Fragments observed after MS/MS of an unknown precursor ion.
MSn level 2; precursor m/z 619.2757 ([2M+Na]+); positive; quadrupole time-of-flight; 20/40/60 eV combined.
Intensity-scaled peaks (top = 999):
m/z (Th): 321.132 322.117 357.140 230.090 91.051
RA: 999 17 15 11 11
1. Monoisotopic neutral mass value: 298.1430
2. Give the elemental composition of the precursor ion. C32H36N8NaO4+
3. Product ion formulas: 321.132 C16H18N4NaO2+
4. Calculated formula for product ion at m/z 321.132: C16H18N4NaO2+
5. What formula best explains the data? C16H18N4O2
6. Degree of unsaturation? 10
7. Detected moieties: amide, benzene ring, furan
8. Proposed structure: Cc1nc(CCNC(=O)c2oc3c(C)cccc3c2C)n[nH]1
